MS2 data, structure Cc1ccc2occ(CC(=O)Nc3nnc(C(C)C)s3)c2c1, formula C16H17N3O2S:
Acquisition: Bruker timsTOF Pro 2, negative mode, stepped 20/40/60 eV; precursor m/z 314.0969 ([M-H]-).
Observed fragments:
115.0552=3
142.0445=28
171.0452=37
213.0670=52
314.0964=100
